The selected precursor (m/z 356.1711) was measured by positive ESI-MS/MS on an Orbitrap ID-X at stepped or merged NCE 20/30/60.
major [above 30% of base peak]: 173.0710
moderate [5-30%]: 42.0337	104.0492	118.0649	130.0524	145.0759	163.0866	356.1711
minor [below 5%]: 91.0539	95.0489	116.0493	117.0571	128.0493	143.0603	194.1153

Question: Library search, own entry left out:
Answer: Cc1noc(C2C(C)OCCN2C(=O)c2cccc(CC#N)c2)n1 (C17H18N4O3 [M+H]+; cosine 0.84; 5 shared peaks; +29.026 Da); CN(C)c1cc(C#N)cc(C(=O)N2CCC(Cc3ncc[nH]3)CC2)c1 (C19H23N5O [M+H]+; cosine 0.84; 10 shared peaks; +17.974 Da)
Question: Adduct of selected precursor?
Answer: [M+H]+
Question: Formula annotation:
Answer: C18H21N5O3
Question: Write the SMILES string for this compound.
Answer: CN1C(=O)NC2(CCN(C(=O)c3cc(C#N)cc(N(C)C)c3)CC2)C1=O
